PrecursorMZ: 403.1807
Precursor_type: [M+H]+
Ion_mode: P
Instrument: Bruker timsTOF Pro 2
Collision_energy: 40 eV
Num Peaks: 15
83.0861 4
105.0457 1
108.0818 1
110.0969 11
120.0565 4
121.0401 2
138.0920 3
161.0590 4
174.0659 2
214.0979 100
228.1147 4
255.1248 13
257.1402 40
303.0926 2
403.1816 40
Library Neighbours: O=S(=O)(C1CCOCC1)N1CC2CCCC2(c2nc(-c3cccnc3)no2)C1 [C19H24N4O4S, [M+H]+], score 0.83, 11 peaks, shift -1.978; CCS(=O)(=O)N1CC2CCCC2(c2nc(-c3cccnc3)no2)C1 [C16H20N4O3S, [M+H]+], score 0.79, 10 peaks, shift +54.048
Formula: C20H26N4O3S
Fragments: 257.1402 C14H17N4O+; 255.1248 C14H15N4O+; 214.0979 C12H12N3O+
Smiles: O=S(=O)(CC1CCCC1)N1CC2CCCC2(c2nc(-c3cccnc3)no2)C1
